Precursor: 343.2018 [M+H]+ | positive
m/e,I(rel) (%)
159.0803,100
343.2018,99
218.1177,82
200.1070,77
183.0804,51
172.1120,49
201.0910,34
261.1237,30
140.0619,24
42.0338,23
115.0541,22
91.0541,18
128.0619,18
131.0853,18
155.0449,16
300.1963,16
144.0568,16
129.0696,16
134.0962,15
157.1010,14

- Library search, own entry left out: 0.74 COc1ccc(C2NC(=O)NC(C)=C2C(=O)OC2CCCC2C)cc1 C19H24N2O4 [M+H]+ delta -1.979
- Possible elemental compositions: C11H28FN6O3P (+0.2 ppm), C20H26N2O3 (+0.5 ppm), C17H30ClF3O (+2.3 ppm), C17H27FN2O4 (-2.8 ppm), C15H27ClN6O (+3.0 ppm); 20 CHNOPSFCl formulas within 5 ppm
- What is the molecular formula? C20H26N2O3
- Annotated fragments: 261.1237 C14H17N2O3+, 218.1177 C13H16NO2+, 201.0910 C13H13O2+, 200.1070 C13H14NO+, 183.0804 C13H11O+, 172.1120 C12H14N+, 159.0803 C11H11O+, 115.0541 C9H7+
- Signature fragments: 91.0541 = benzyl/tropylium
- Which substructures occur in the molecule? ester, urea, benzene ring
- Tentative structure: CCc1ccc(C2NC(=O)NC(C)=C2C(=O)OC2CCCCC2)cc1
- Which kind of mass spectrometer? Orbitrap ID-X, MSn scans merged into one pseudo-MS2
- Collision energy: merged NCE 20/30/40/60
